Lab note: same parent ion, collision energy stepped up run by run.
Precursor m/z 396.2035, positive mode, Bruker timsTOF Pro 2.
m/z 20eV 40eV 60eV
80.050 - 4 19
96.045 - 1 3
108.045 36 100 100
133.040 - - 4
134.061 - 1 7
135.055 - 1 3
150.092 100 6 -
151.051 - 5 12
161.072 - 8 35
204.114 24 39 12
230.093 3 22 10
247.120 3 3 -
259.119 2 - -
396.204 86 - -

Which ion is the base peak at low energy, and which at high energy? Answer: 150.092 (C9H12NO+) and 108.045 (C6H6NO+), respectively.
Question: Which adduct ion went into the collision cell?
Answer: [M+H]+
Question: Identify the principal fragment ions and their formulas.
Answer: 230.093 C12H12N3O2+; 204.114 C11H14N3O+; 161.072 C9H9N2O+; 151.051 C7H7N2O2+; 150.092 C9H12NO+; 108.045 C6H6NO+; 80.050 C5H6N+
Question: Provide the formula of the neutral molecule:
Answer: C21H25N5O3
Question: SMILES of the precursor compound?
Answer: CCCOc1ccc(CNC(=O)N2CCN(c3nc4ccccc4o3)CC2)cn1
